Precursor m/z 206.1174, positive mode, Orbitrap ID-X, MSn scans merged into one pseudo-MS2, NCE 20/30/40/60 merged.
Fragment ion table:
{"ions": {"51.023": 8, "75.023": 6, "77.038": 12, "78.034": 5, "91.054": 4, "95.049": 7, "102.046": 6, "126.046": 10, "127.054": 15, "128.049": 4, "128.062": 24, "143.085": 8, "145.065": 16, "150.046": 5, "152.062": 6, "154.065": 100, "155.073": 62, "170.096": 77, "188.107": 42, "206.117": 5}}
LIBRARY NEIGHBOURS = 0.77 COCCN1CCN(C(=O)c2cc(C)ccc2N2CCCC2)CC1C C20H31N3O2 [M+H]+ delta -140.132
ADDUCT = [M+H]+
CANDIDATE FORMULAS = C12H15NO2 (-0.8 ppm), C7H16ClN5 (+3.4 ppm), C5H15N7S (-4.1 ppm)
FORMULA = C12H15NO2
NEUTRAL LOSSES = H2O (water) to 188.107; H4O2 (two waters) to 170.096
SMILES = Cc1ccc(N2CCCC2)c(C(=O)O)c1
